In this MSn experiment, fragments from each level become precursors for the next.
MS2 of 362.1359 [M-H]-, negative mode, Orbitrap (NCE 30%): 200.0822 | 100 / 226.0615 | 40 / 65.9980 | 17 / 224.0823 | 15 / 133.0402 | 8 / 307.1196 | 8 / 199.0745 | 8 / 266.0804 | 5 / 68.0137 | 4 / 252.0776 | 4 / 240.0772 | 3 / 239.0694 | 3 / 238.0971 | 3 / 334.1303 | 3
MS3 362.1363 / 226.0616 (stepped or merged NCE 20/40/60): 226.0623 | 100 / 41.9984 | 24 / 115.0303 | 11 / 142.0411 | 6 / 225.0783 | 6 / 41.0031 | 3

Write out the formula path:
C18H16N7O2-, minus C6H8N4 gives C12H8N3O2-
Q: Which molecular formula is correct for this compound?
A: C18H17N7O2
Q: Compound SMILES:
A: Cc1cc(=O)[nH]c(-c2cccc(NC(=O)c3cn(CCCC#N)nn3)c2)n1
